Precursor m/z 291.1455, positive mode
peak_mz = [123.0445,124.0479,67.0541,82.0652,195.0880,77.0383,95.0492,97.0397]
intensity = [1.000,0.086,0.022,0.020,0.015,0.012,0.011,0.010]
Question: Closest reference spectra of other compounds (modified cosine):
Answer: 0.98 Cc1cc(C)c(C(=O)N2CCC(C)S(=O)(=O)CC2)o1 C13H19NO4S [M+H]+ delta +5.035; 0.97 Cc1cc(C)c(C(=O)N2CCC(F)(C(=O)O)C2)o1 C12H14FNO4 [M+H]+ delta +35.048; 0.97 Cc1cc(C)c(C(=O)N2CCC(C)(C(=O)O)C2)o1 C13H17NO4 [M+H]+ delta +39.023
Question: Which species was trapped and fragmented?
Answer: [M+H]+
Question: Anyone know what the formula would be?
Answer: C14H18N4O3
Question: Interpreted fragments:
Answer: 123.0445 C7H7O2+
Question: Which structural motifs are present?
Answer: amide, alcohol, pyrrolidine, furan
Question: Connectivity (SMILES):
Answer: Cc1cc(C)c(C(=O)N2CCC(O)(Cn3ccnn3)C2)o1
Question: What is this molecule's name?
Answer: 1-(3,5-dimethylfuran-2-carbonyl)-3-[(1H-1,2,3-triazol-1-yl)methyl]pyrrolidin-3-ol
Question: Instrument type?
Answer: Bruker timsTOF Pro 2
Question: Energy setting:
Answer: 40 eV
Question: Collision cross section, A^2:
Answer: 163.2
